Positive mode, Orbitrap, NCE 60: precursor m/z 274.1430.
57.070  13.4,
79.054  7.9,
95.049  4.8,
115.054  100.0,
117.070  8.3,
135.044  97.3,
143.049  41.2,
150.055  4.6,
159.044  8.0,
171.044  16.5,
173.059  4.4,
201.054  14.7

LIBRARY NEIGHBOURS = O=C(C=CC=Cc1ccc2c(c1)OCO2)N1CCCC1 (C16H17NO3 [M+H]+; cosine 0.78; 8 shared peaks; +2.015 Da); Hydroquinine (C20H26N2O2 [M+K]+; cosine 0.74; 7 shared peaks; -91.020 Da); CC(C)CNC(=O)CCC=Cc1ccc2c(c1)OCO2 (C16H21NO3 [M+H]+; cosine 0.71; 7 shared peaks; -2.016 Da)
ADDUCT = [M+H]+
CANDIDATE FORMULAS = C11H20ClN5O (+0.3 ppm), C16H19NO3 (-2.8 ppm), C7H21FN5O3P (-3.2 ppm), C8H21ClFN5O2 (-3.9 ppm); 8 CHNOPSFCl formulas within 5 ppm
FORMULA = C16H19NO3
NP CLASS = Shikimates and Phenylpropanoids; Phenylpropanoids (C6-C3)
GROUPS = amide; benzene ring
SMILES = C(C=CC(=O)NCC(C)C)=Cc1ccc2c(c1)OCO2
NAME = Piperlonguminine
MAIN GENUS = Piper
